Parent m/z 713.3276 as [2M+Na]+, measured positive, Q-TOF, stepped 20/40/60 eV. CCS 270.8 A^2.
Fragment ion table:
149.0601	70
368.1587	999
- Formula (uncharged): C18H23N3O4
- Fragment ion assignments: 368.1587 C18H23N3NaO4+; 149.0601 C9H9O2+
- Enter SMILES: COc1cc(C(=O)N2CCOCC2c2noc(C(C)C)n2)ccc1C
